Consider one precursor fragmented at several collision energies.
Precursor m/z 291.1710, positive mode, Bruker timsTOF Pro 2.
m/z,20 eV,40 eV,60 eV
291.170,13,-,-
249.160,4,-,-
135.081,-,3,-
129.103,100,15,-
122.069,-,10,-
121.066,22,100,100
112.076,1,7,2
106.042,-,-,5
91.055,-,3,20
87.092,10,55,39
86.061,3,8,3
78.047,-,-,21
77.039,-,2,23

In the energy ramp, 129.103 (C6H13N2O+) starts as the base peak and 121.066 (C8H9O+) ends as it.
adduct	[M+H]+
fragments	129.103 C6H13N2O+; 121.066 C8H9O+; 91.055 C7H7+; 87.092 C4H11N2+; 78.047 C6H6+; 77.039 C6H5+
formula	C16H22N2O3
smiles	COc1ccc(CCC(=O)N2CCN(C(C)=O)CC2)cc1
